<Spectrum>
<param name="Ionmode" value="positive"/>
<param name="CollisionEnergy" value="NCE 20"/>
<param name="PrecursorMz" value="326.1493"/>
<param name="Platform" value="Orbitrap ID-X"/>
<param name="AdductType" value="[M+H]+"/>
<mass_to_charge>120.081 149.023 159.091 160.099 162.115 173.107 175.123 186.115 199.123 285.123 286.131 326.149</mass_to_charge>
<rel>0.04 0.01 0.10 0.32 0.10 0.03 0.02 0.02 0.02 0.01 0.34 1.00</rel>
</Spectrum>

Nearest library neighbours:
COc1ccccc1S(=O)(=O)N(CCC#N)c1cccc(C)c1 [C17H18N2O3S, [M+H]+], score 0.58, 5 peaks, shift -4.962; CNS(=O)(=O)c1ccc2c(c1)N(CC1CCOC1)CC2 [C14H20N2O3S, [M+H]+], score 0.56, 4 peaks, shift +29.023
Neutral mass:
325.1426
Candidate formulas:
C18H19N3O3 (-1.9 ppm), C18H22ClF2N (+3.5 ppm), C13H22F3N3OS (-4.8 ppm); 21 CHNOPSFCl formulas within 5 ppm
Identify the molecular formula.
C18H19N3O3
Output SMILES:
c1ccc(N2CCN(Cc3cc(=O)c(OCC#N)co3)CC2)cc1
